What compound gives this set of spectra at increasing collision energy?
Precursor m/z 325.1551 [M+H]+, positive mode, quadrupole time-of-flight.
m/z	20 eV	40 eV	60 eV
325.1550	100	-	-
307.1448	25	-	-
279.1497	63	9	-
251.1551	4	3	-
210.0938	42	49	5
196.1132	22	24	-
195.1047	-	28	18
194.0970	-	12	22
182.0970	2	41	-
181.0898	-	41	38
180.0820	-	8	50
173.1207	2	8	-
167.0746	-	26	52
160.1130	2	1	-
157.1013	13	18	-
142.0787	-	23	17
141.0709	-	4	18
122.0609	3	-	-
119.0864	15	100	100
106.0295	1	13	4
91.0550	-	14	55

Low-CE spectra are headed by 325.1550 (C19H21N2O3+); high-CE spectra are headed by 119.0864 (C9H11+).
{"formula": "C19H20N2O3", "smiles": "Cc1ccc(CN(C(=O)c2cc(C(=O)O)ccn2)C2CC2)cc1C"}
